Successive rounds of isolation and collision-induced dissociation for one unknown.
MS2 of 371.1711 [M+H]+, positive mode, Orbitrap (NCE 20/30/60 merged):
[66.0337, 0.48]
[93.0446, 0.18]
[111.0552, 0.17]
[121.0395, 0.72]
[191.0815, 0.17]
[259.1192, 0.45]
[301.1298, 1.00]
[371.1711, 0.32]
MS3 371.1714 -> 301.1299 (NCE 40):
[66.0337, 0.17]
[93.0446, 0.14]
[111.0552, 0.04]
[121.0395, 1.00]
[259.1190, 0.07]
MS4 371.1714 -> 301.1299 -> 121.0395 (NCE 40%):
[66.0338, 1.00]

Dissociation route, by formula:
C19H23N4O4+ -(C4H6O)-> C15H17N4O3+ -(C9H12N2O2)-> C6H5N2O+
1. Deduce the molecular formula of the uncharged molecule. C19H22N4O4
2. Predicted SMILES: COc1ccc(NC(C)=O)cc1NC(=O)c1ccnc(NC(=O)C(C)C)c1
